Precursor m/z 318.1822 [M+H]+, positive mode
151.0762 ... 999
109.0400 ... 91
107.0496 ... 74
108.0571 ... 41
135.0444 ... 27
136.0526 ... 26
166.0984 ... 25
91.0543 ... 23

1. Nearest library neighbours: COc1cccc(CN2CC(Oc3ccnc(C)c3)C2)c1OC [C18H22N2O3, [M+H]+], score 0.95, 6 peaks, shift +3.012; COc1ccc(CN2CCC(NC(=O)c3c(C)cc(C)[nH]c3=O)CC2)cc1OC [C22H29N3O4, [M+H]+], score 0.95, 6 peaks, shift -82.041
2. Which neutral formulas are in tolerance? C17H23N3O3 (+3.1 ppm), C11H24N7O2P (+6.3 ppm), C14H24F5NO (-9.1 ppm); 23 CHNOPSFCl formulas within 10 ppm
3. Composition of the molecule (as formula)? C17H23N3O3
4. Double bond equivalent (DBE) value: 8
5. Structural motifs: amide; methoxy; benzene ring; pyrazole
6. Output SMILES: CCn1nc(C)cc1C(=O)N(C)Cc1ccc(OC)c(OC)c1
7. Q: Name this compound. N-[(3,4-dimethoxyphenyl)methyl]-1-ethyl-N,3-dimethyl-1H-pyrazole-5-carboxamide
8. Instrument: Bruker timsTOF Pro 2
9. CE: 40 eV
10. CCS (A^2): 174.3
